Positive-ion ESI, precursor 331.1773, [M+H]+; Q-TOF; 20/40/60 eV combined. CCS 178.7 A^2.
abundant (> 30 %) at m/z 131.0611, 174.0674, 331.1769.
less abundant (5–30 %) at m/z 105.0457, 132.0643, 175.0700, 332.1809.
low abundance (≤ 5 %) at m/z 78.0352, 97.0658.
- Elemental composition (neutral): C17H22N4O3
- Can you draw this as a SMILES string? O=C(NCc1cn2ccccc2n1)N1CCOC2(CCCOC2)C1
